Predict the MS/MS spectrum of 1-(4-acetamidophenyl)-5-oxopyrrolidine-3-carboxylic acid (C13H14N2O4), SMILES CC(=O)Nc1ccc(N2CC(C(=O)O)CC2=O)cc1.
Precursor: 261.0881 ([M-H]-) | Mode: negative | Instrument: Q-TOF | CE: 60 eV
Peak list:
mz,intensity
99.009,5
104.037,9
105.045,55
106.053,15
132.035,4
132.047,3
133.040,100
134.026,3
149.071,11
157.037,2
160.020,3
175.051,8
CCS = 189.9
